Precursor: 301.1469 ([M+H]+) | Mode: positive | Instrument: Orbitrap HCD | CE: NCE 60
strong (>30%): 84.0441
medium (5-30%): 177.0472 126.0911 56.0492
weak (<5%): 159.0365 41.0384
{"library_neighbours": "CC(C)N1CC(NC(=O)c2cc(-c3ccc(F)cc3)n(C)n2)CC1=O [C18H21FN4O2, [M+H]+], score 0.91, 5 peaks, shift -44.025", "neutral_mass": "300.1398", "formula": "C13H18F2N4O2", "fragments": "159.0365 C6H5F2N2O+, 126.0911 C7H12NO+, 84.0441 C4H6NO+, 56.0492 C3H6N+, 41.0384 C3H5+", "rdbe": "6", "smiles": "CC(C)N1CC(NC(=O)c2cc(C(F)F)n(C)n2)CC1=O", "name": "5-(difluoromethyl)-1-methyl-N-[5-oxo-1-(propan-2-yl)pyrrolidin-3-yl]-1H-pyrazole-3-carboxamide"}
